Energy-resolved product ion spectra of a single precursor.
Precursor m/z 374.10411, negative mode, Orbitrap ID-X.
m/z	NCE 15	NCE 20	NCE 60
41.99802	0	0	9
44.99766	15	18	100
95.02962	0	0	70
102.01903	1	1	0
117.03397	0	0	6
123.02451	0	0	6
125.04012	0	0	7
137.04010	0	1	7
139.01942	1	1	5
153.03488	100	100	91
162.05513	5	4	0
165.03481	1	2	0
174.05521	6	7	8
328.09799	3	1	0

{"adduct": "[M+HCOO]-", "formula": "C18H16FNO4", "smiles": "O=C(Cc1ccccc1)NCC(=O)OCC(=O)c1ccc(F)cc1", "name": "2-(4-fluorophenyl)-2-oxoethyl [(phenylacetyl)amino]acetate"}
